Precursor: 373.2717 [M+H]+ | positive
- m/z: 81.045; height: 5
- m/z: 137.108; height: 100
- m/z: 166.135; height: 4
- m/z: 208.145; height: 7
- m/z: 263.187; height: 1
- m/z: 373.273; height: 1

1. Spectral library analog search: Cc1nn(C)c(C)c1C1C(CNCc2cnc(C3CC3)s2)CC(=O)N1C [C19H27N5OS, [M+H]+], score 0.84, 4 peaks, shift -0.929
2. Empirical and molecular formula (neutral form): C20H32N6O
3. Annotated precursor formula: C20H33N6O+
4. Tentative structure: Cc1nn(C)c(C)c1C1C(CNCc2cnn(CC(C)C)c2)CC(=O)N1C
5. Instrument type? Bruker timsTOF Pro 2
6. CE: 20 eV
7. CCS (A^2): 196.6
